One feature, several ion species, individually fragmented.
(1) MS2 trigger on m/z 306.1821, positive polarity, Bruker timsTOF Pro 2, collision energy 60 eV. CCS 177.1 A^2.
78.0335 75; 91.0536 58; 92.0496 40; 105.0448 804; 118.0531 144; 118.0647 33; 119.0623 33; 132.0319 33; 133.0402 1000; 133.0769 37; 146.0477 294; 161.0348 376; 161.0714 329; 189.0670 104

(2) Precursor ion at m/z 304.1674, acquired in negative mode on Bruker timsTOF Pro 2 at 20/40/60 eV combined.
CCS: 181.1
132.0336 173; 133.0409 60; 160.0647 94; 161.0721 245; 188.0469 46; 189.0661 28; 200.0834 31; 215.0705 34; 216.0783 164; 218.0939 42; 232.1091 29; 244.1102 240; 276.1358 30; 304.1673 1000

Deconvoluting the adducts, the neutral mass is 305.1748 from 306.1821 as [M+H]+; 305.1747 from 304.1674 as [M-H]-.
formula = C16H23N3O3
fragments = from the [M+H]+ precursor, 161.0714 C9H9N2O+; 161.0348 C8H5N2O2+; 146.0477 C8H6N2O+; 133.0402 C7H5N2O+; 105.0448 C6H5N2+
smiles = CCC(O)CN(CC)C(=O)c1ccc2c(c1)[nH]c(=O)n2CC
